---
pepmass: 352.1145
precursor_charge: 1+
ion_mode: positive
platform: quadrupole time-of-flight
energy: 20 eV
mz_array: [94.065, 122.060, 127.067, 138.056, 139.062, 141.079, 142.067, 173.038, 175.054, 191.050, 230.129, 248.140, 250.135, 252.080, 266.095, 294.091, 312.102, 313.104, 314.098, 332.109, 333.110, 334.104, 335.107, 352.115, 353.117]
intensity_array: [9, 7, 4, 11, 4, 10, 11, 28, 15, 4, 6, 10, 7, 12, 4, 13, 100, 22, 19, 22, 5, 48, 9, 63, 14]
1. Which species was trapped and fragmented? [M+H]+
2. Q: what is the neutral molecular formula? C13H19F2N3O4S
3. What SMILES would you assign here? Cc1nn(C)c(S(=O)(=O)N2CCCC(CC(=O)O)C2)c1C(F)F
4. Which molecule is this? 2-(1-{[4-(difluoromethyl)-1,3-dimethyl-1H-pyrazol-5-yl]sulfonyl}piperidin-3-yl)acetic acid
